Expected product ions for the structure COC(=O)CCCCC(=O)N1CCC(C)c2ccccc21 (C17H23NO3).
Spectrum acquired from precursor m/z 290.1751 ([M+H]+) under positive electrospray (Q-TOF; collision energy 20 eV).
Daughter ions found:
|m/z (Th)|abundance|label|
|---|---|---|
|290.176|16|C17H24NO3+|
|258.149|100|C16H20NO2+|
|240.139|4|C16H18NO+|
|230.155|35|C15H20NO+|
|174.092|16|C11H12NO+|
|148.113|36|C10H14N+|
|143.071|13|C7H11O3+|
|115.076|4|C6H11O2+|
|111.045|14|C6H7O2+|
CCS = 167.5
